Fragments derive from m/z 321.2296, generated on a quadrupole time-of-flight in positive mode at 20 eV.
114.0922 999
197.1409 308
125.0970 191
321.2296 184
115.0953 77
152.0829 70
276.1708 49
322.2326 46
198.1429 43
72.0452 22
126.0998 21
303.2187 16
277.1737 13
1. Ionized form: [M+H]+
2. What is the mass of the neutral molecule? 320.2212
3. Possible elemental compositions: C14H29FN4O3 (-0.1 ppm), C15H33N2O3P (-1.7 ppm), C16H33ClN2O2 (-2.3 ppm), C17H28N4O2 (+3.4 ppm), C12H29ClN8 (+6.1 ppm); 12 CHNOPSFCl formulas within 10 ppm
4. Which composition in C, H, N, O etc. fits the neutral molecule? C17H28N4O2
5. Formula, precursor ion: C17H29N4O2+
6. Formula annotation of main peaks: 276.1708 C15H22N3O2+, 197.1409 C9H17N4O+, 152.0829 C7H10N3O+, 125.0970 C8H13O+, 114.0922 C6H12NO+
7. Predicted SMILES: C(=O)(Nc1ccn(CCCC(=O)N(C)C)n1)C1C(C)(C)C1(C)C
